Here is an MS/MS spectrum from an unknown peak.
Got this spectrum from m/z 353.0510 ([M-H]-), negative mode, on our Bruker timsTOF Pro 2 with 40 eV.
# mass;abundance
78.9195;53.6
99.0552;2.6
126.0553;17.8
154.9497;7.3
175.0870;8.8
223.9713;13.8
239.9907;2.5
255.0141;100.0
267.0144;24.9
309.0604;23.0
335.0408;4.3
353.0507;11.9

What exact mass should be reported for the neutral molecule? 354.0579. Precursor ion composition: C15H18BrN2O3-. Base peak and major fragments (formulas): 267.0144 C11H12BrN2O-; 255.0141 C10H12BrN2O-; 78.9195 Br-. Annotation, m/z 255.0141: C10H12BrN2O-. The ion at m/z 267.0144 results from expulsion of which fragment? C4H6O2. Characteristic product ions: 78.9195 = bromide. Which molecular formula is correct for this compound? C15H19BrN2O3. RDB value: 7. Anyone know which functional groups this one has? carboxylic acid, amide, tertiary amine, benzene ring, pyrrolidine, aryl bromide. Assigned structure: CC(NC(=O)CN1CCC(C(=O)O)C1)c1ccc(Br)cc1. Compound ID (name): 1-({[1-(4-bromophenyl)ethyl]carbamoyl}methyl)pyrrolidine-3-carboxylic acid.
